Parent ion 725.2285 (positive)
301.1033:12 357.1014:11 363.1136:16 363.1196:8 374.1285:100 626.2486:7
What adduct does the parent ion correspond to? [2M+H]+
Which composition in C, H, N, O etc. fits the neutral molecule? C18H19FN2O3S
Instrument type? Bruker timsTOF Pro 2
Collision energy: 40 eV
CCS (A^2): 266.2
